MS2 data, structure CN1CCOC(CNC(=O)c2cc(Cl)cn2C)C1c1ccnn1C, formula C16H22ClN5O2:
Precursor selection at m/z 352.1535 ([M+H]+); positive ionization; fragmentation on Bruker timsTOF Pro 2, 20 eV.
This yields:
182.1294 / 100 C9H16N3O+
352.1537 / 34 C16H23ClN5O2+
194.1292 / 26 C10H16N3O+
256.0854 / 22 C11H15ClN3O2+
125.0715 / 21 C6H9N2O+
295.0960 / 14 C13H16ClN4O2+
112.0760 / 13 C6H10NO+
142.0060 / 12 C6H5ClNO+
Ion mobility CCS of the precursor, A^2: 184.3
